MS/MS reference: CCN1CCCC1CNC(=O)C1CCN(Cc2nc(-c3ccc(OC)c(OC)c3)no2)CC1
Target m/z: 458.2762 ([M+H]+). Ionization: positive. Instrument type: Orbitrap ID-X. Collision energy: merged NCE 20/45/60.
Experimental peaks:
ABUNDANT, over 30% | 98.0963 / 112.1119 / 126.0913 / 252.2069 / 458.2755
LESS ABUNDANT, 5 to 30% | 84.0807 / 96.0808 / 110.0963 / 124.0755 / 221.1653
LOW ABUNDANCE, up to 5% | 58.0652 / 108.0810 / 113.0398 / 155.1178
